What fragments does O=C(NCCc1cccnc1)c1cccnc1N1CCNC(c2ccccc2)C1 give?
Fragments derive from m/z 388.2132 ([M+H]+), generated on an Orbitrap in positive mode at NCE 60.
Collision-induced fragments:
strong (>30%): 165.0659 223.0868 [C14H11N2O+]
medium (5-30%): 92.0495 [C6H6N+] 106.0651 [C7H8N+] 146.0713 [C8H8N3+] 147.0553 [C8H7N2O+] 249.1025 [C16H13N2O+] 266.1292 [C16H16N3O+]
